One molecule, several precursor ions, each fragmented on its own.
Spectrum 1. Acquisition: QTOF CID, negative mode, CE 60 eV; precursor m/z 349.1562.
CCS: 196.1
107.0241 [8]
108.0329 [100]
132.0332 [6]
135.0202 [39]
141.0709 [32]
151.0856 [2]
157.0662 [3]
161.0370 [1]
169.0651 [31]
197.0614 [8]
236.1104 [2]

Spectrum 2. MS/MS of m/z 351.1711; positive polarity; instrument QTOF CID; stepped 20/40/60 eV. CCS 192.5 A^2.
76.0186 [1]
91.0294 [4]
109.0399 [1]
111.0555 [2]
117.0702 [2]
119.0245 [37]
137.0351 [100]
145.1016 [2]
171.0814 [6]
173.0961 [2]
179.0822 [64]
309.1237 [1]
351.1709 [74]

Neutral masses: 350.1635 from 349.1562 as [M-H]-, 350.1638 from 351.1711 as [M+H]+.
Formula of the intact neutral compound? C21H22N2O3
Peak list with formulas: from the [M-H]- precursor, 169.0651 C12H9O-, 141.0709 C11H9-, 135.0202 C6H3N2O2-, 108.0329 C5H4N2O-, 107.0241 C5H3N2O-
Annotated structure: CCCn1cc(NC(=O)Cc2coc3cc4c(cc23)CCC4)ccc1=O
